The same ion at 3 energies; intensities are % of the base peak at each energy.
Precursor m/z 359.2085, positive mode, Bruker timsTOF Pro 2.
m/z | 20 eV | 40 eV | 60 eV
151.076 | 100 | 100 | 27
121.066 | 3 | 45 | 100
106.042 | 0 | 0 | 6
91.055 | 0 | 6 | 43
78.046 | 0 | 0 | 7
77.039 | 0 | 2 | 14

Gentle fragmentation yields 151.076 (C9H11O2+) as the main ion, while stronger fragmentation makes 121.066 (C8H9O+) the main ion.
{"adduct": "[M+H]+", "fragments": "151.076 C9H11O2+, 121.066 C8H9O+, 91.055 C7H7+, 77.039 C6H5+", "formula": "C19H26N4O3", "smiles": "COc1ccc(CNCC2CC(=O)N(C)C2c2nccn2C)c(OC)c1"}
